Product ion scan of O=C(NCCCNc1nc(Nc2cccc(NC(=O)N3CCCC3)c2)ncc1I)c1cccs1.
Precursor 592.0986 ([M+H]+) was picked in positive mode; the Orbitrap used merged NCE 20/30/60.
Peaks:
Big peaks, 30-100%	98.060 [C5H8NO+] 110.990 [C5H3OS+] 254.104
Mid-size peaks, 5-30%	55.054 [C4H7+] 72.081 [C4H10N+] 168.048 [C8H10NOS+] 240.088 241.096 325.177 [C17H21N6O+] 395.129 [C19H19N6O2S+] 521.025 [C19H18IN6O2S+] 592.099 [C23H27IN7O2S+]
